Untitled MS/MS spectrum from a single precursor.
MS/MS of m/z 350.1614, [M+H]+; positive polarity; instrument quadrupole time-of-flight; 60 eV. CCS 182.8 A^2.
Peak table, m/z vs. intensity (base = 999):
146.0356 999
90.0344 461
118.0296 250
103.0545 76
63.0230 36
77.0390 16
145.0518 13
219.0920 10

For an [M+H]+ ion, the uncharged species has mass 350.1614 - 1.0073 = 349.1541 Da.
Of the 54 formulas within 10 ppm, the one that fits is C19H19N5O2 (+0.7 ppm, RDBE 13).
Fragment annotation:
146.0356 C7H4N3O+, loss of C12H16N2O
103.0545 C8H7+, loss of C11H13N5O2
90.0344 C6H4N+, loss of C13H16N4O2
Fragment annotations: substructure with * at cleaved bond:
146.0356 *C(=O)c1cccc2nn[nH]c12
103.0545 *C(*)Cc1ccccc1
ID: O=C(NC(Cc1ccccc1)C(=O)NC1CC1)c1cccc2nn[nH]c12  FORMULA: C19H19N5O2
